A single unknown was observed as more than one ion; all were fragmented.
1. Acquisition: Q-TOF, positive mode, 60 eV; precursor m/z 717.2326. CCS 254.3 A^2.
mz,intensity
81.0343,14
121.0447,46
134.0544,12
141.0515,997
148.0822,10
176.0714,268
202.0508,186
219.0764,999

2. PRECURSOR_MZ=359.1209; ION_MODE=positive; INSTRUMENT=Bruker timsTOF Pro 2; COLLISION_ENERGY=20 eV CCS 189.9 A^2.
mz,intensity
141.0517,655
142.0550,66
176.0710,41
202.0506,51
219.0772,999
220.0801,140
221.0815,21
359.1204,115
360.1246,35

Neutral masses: 358.1127 from 717.2326 as [2M+H]+, 358.1136 from 359.1209 as [M+H]+.
Molecular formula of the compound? C19H16F2N2O3
Peak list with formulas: from the [M+H]+ precursor, 219.0772 C11H11N2O3+, 202.0506 C11H8NO3+, 176.0710 C10H10NO2+, 141.0517 C8H7F2+
Any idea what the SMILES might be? CC(NC(=O)c1ccc(N2C(=O)CCC2=O)cc1)c1ccc(F)cc1F
Which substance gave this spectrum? N-[1-(2,4-difluorophenyl)ethyl]-4-(2,5-dioxopyrrolidin-1-yl)benzamide
